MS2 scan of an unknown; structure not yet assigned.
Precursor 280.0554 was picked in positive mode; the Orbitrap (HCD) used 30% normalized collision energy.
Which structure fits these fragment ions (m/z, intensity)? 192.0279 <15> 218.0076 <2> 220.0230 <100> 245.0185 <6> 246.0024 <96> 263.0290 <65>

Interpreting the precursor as [M+H]+ gives M = 280.0554 - 1.0073, i.e. 279.0481 Da.
For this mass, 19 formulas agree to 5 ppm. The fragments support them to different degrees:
C13H14NO2PS -0.6 ppm, 25%
C6H9F4N3O5 +1.0 ppm, 64%
C12H10FN3O2S +1.2 ppm, 100%
Best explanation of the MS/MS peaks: C12H10FN3O2S (+1.2 ppm, RDBE 9).
Proposed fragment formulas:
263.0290 C12H8FN2O2S+, loss of ammonia (H3N)
246.0024 C12H5FNO2S+, loss of H6N2
245.0185 C12H6FN2OS+, loss of H5NO
220.0230 C11H7FNOS+, loss of CH4N2O
192.0279 C10H7FNS+, loss of C2H4N2O2
Everything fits TPCA-1, C12H10FN3O2S, SMILES s1c(-c2ccc(F)cc2)cc(C(N)=O)c1NC(N)=O.
Which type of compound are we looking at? Thiophene carboxylic acids and derivatives
